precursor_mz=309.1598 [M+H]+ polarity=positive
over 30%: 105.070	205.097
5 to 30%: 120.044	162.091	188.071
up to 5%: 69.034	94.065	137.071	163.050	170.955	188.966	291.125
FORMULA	C19H20N2O2
RDBE	11
SMILES	CC(NC(=O)c1ccc(NC(=O)C2CC2)cc1)c1ccccc1
NAME	4-[(cyclopropylcarbonyl)amino]-N-(1-phenylethyl)benzamide
INSTRUMENT	Orbitrap ID-X
COLLISION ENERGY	NCE 30
